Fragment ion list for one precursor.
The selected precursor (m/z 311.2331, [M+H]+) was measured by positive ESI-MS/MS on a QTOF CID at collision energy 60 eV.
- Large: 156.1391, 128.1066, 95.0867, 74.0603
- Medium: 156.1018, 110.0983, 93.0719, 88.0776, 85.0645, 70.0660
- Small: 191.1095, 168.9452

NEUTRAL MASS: 310.2256
PRECURSOR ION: C17H31N2O3+
FORMULA: C17H30N2O3
GROUPS: amide
SMILES: CC(NC(=O)C(C)(C)C)C(=O)N1CCOCC(C2CCC2)C1
